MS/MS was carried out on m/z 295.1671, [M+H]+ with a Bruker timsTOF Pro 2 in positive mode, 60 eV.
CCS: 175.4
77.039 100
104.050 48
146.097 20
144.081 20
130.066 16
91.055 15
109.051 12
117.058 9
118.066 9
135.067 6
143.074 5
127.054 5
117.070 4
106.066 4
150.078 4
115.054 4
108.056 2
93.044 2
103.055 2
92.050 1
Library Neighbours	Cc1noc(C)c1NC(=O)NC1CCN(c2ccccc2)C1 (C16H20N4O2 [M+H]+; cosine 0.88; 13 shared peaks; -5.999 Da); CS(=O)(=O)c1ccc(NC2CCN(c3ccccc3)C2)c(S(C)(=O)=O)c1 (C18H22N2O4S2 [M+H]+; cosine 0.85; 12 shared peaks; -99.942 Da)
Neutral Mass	294.1593
Candidate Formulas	C16H18N6 (+1.8 ppm), C8H22N8O2S (+4.0 ppm), C15H28ClFS (+4.7 ppm), C12H26N2O4S (-5.1 ppm); 22 CHNOPSFCl formulas within 10 ppm
Formula	C16H18N6
Fragments	146.097 C10H12N+; 104.050 C7H6N+; 77.039 C6H5+
Rdbe	11
Smiles	Cc1cc(NC2CCN(c3ccccc3)C2)n2ncnc2n1
